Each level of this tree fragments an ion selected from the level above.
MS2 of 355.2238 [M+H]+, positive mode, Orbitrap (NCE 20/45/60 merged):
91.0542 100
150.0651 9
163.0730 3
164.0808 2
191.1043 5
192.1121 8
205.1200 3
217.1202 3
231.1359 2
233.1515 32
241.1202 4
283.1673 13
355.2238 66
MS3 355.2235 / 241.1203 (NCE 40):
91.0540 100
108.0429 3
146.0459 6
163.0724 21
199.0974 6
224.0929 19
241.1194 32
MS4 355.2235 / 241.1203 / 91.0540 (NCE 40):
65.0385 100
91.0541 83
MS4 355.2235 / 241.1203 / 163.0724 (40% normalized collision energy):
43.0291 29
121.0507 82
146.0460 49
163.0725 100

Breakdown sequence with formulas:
C19H27N6O+, minus C7H14O gives C12H13N6+, minus C5H6N6 gives C7H7+
FORMULA: C19H26N6O
SMILES: CCCn1cnc2c(NCc3ccccc3)nc(NC(CC)CO)nc21
NAME: Ca2+ channel agonist 1
